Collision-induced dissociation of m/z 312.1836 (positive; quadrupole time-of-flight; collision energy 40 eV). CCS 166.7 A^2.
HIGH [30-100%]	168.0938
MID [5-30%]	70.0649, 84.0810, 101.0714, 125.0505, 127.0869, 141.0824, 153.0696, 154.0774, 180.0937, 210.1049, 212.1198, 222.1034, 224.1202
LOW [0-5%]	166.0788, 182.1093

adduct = [M+H]+
formula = C14H22FN5O2
smiles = CCc1ncnc(N2CCOC(CN(C)CC(N)=O)C2)c1F
